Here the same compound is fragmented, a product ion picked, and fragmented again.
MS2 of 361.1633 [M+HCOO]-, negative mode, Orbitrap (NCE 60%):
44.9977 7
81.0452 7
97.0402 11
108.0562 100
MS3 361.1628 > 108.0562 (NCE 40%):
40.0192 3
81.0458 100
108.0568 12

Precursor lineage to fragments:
C16H21N6O4- -(C11H15N3O4)-> C5H6N3-
What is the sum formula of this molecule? C15H20N6O2
Putative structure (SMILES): Cc1ncc(NC(=O)NC2CCCC2Oc2cnn(C)c2)cn1
